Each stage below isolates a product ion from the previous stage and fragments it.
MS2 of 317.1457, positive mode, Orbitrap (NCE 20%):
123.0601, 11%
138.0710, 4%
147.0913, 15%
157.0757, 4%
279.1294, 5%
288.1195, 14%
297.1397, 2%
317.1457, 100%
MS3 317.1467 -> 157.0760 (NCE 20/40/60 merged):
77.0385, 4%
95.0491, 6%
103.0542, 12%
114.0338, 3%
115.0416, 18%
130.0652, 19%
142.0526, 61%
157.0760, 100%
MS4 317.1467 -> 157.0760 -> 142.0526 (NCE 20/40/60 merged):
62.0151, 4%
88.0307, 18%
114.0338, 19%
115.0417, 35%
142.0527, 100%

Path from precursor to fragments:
C18H19F2N2O+ -(C8H10F2O)-> C10H9N2+ -(CH3)-> C9H6N2+
Ionization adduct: [M+H]+
Which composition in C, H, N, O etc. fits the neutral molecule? C18H18F2N2O
Resolved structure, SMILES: CC(C(=O)Nc1ccc2c(c1F)CCNC2)c1ccccc1F
